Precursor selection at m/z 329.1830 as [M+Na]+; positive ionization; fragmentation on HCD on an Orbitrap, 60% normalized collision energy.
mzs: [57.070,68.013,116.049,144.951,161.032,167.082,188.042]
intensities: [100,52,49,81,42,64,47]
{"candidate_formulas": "C12H27ClN6O (+1.0 ppm), C17H26N2O3 (-1.8 ppm), C17H29ClF2 (+3.9 ppm); 7 CHNOPSFCl formulas within 5 ppm", "formula": "C17H26N2O3", "fragments": "68.013 C3H2NO+, 57.070 C4H9+", "groups": "methoxy, urea, benzene ring", "smiles": "COCCNC(=O)NCC1(c2ccc(OC)cc2)CCCC1"}
